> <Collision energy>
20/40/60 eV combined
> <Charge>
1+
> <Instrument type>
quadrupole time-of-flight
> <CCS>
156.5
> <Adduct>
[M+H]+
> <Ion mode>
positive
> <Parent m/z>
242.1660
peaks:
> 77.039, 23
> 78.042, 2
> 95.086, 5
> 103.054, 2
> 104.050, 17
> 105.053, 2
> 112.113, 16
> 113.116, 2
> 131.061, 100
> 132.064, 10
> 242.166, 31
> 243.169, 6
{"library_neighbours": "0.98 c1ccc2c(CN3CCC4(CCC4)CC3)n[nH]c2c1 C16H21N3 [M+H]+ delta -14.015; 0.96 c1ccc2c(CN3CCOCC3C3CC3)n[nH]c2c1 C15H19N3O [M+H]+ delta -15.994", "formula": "C15H19N3", "precursor_ion": "C15H20N3+", "fragments": "131.061 C8H7N2+, 112.113 C7H14N+, 95.086 C7H11+, 77.039 C6H5+", "groups": "tertiary amine; benzene ring; pyrrolidine; pyrazole", "smiles": "c1ccc2c(CN3CCCC3C3CC3)n[nH]c2c1"}
